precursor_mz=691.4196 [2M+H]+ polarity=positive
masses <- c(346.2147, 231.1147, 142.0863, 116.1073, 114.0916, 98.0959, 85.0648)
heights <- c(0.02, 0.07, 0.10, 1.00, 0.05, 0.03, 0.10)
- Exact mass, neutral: 345.2052
- Composition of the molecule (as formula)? C19H27N3O3
- Structural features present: amide; urea; benzene ring; pyrrolidine
- Can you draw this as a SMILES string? CN(CC1CCCO1)C(=O)NCc1cccc(C(=O)N2CCCC2)c1
- Instrument: Bruker timsTOF Pro 2
- Energy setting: 60 eV
- CCS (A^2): 263.4
